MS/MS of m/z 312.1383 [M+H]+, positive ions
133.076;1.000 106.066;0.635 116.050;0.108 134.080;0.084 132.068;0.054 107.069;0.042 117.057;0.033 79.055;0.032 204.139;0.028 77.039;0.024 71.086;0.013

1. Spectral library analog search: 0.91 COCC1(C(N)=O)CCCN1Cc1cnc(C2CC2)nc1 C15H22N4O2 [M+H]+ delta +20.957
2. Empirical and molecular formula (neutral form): C14H21N3O3S
3. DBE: 6
4. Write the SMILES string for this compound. CCC(CC)C(=O)Nc1ccc2c(c1)N(S(N)(=O)=O)CC2
5. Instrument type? Bruker timsTOF Pro 2
6. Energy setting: 40 eV
7. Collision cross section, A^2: 172.6
